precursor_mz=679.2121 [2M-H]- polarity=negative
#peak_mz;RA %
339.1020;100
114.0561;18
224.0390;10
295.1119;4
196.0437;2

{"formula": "C15H20N2O5S", "rdbe": "7", "smiles": "c1cc(S(=O)(=O)NC)ccc1CCC(=O)N1CCCC1C(=O)O", "instrument": "Bruker timsTOF Pro 2", "collision_energy": "20/40/60 eV combined", "ccs": "237.9"}
